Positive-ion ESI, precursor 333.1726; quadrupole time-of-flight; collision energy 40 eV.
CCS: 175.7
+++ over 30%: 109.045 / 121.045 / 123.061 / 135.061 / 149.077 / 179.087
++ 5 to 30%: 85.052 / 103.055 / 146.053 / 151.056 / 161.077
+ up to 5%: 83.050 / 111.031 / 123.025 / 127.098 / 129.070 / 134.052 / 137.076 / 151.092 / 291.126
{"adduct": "[M+H]+", "formula": "C17H21FN4O2", "smiles": "CC(C)n1ncnc1NC(=O)C1(c2ccc(F)cc2)CCOCC1"}
